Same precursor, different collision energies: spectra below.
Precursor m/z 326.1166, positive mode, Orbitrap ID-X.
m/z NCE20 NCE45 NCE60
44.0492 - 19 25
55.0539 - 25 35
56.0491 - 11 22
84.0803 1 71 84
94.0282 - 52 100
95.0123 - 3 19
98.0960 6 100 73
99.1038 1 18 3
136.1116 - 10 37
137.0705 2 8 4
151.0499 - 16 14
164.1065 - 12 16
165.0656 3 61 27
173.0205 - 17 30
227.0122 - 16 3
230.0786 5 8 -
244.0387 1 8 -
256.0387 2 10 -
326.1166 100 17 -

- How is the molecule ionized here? [M+H]+
- MS2 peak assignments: 227.0122 C8H7N2O4S+, 165.0656 C8H9N2O2+, 151.0499 C7H7N2O2+, 99.1038 C6H13N+, 98.0960 C6H12N+, 84.0803 C5H10N+, 56.0491 C3H6N+, 55.0539 C4H7+
- Formula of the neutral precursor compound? C14H19N3O4S
- Give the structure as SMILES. CCc1nnc(-c2ccc(S(=O)(=O)N3CCCC(C)C3)o2)o1
- Identified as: 1-{[5-(5-ETHYL-1,3,4-OXADIAZOL-2-YL)FURAN-2-YL]SULFONYL}-3-METHYLPIPERIDINE
